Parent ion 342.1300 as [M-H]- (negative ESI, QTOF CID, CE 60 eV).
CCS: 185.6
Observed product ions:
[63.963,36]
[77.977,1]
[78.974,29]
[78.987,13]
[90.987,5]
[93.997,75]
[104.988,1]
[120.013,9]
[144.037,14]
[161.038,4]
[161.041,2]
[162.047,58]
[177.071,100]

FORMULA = C15H22FN3O3S
SMILES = Cc1cc(CNC(=O)N2CCC(NS(C)(=O)=O)CC2)ccc1F
NAME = N-[(4-fluoro-3-methylphenyl)methyl]-4-methanesulfonamidopiperidine-1-carboxamide
